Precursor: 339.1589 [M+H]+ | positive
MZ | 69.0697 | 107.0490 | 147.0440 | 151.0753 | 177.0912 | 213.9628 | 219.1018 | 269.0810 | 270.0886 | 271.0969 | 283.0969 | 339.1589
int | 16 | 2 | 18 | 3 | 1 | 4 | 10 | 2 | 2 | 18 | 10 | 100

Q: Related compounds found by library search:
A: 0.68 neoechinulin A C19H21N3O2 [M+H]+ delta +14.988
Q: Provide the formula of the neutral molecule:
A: C21H22O4
Q: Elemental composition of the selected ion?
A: C21H23O4+
Q: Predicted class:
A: Flavans
Q: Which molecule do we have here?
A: Bavachinin
Q: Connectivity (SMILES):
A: COc1cc2c(cc1CC=C(C)C)C(=O)CC(c1ccc(O)cc1)O2
Q: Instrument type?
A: Orbitrap ID-X
Q: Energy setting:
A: 20% (normalized)
